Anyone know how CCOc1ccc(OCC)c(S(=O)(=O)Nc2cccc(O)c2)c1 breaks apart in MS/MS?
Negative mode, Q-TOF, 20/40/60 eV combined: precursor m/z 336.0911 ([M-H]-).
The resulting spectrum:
above 30% of base peak: 214.0518	336.0919 [C16H18NO5S-] | 5-30%: 95.0148	108.0465 [C6H6NO-]	123.0091	187.0402	196.0407	213.0435	279.0208 [C12H9NO5S-]	308.0610 [C14H14NO5S-] | below 5%: 168.0455
